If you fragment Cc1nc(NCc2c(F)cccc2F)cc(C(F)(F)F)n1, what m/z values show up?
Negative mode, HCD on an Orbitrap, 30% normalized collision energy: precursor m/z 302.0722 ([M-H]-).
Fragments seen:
(68.995 8)
(113.020 100)
(242.052 8)
(262.059 82)
(282.065 100)
